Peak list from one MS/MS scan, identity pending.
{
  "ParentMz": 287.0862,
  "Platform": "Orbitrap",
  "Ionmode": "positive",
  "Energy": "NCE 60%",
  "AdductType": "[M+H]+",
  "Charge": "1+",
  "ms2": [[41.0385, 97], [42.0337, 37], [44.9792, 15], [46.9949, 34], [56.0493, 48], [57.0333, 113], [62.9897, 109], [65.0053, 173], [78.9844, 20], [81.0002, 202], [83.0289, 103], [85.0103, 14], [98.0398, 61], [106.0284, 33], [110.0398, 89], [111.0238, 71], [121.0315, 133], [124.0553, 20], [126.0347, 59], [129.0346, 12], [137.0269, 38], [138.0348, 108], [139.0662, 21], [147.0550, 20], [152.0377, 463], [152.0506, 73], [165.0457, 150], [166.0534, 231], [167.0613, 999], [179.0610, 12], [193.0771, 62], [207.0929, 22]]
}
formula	C12H15FN2O3S
smiles	CC(CS(C)(=O)=O)N(C)c1nc2c(F)cccc2o1
